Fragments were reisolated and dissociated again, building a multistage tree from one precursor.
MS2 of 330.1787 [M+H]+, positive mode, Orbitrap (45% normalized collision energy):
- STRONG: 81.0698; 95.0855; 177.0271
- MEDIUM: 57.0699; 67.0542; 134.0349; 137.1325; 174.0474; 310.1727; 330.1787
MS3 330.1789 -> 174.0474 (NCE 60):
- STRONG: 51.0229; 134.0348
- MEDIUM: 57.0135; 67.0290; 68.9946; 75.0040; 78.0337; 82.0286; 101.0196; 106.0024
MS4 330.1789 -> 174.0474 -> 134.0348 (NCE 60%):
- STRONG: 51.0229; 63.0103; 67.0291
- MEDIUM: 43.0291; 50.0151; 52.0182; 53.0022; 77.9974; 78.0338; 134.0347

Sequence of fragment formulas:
C16H23F3N3O+ -(C10H17F)-> C6H6F2N3O+ -(F2H2)-> C6H4N3O+
1. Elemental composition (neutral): C16H22F3N3O
2. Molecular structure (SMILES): Cn1ncc(C(=O)N2CC3(C)CC2CC(C)(C)C3)c1C(F)(F)F
3. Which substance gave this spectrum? 1,3,3-trimethyl-6-[1-methyl-5-(trifluoromethyl)-1H-pyrazole-4-carbonyl]-6-azabicyclo[3.2.1]octane
